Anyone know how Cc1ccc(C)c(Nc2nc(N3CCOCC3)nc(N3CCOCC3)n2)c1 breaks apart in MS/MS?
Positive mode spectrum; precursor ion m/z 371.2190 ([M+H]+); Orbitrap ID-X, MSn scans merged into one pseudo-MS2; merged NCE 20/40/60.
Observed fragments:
69.0446 (18), 77.0385 (10), 95.0490 (15), 103.0541 (20), 113.0708 (21), 130.0650 (43), 138.0661 (8), 147.0915 (20), 215.1291 (35), 259.1551 (7), 327.1926 (15), 371.2186 (100)
